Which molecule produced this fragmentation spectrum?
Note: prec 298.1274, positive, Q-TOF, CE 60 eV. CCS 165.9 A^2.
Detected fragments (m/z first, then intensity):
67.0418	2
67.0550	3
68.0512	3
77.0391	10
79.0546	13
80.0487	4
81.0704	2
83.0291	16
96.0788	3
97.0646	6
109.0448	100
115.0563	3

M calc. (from [M+H]+): 298.1274 - 1.0073 = 297.1201 Da
Of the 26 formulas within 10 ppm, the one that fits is C15H20FNO2S (+0.8 ppm, RDBE 6).
How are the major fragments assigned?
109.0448 C7H6F+, loss of C8H15NO2S; fluorobenzyl
97.0646 C6H9O+, loss of C9H12FNOS
79.0546 C6H7+, loss of C9H14FNO2S
77.0391 C6H5+, loss of C9H16FNO2S; phenyl
67.0550 C5H7+, loss of C10H14FNO2S
The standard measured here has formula C15H20FNO2S and structure S(C)C1(CNC(=O)Cc2ccccc2F)CCOCC1.
